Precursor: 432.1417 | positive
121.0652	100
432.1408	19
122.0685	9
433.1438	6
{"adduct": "[M+H]+", "formula": "C21H25N3O3S2", "precursor_ion": "C21H26N3O3S2+", "diagnostic_ions": "121.0652 = methoxybenzyl", "smiles": "c12sc3nc(SCC(O)COCc4ccc(OC)cc4)nc(N)c3c1CCCC2", "instrument": "Bruker timsTOF Pro 2", "collision_energy": "20 eV", "ccs": "194.4"}
